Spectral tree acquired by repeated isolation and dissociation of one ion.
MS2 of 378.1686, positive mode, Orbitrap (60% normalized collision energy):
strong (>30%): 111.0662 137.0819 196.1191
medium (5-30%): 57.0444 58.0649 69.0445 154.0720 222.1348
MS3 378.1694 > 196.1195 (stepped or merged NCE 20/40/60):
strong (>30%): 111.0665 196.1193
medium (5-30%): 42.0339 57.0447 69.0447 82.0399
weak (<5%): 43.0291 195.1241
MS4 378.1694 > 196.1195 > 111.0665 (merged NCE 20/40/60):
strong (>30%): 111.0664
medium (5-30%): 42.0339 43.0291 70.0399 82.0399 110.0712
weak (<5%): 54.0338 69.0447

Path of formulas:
C18H25ClN5O2+ -(C10H11ClO)-> C8H14N5O+ -(C4H7NO)-> C4H7N4+
Which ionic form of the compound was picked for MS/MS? [M+H]+. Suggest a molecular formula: C18H24ClN5O2. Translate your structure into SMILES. CC(C)NC(=O)c1nnc(N2CCC(Oc3ccccc3Cl)CC2)n1C.
